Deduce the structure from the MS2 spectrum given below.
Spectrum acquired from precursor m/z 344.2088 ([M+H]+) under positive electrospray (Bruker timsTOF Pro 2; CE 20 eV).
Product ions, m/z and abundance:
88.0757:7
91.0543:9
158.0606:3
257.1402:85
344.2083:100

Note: [M+H]+ assumed; M = 344.2088 - 1.0073 = 343.2015 Da.
Accurate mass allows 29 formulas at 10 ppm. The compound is C18H25N5O2 (+2.0 ppm, 9 rings plus double bonds).
Annotated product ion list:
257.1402 C14H17N4O+, loss of morpholine (C4H9NO)
91.0543 C7H7+, loss of C11H19N5O2; benzyl/tropylium
88.0757 C4H10NO+, loss of C14H16N4O
Structural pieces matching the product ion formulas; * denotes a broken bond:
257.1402 *C(C)(C)CNC(=O)c1cn(Cc2ccccc2)nn1
91.0543 *Cc1ccccc1
88.0757 *N1CCOCC1
Formula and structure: C18H25N5O2; O1CCN(C(C)(C)CNC(=O)c2cn(Cc3ccccc3)nn2)CC1
